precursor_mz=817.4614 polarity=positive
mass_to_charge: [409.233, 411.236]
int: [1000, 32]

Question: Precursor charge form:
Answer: [2M+H]+
Question: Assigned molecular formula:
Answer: C22H28N6O2
Question: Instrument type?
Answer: Bruker timsTOF Pro 2
Question: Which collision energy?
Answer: 20 eV
Question: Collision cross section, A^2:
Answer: 277.3
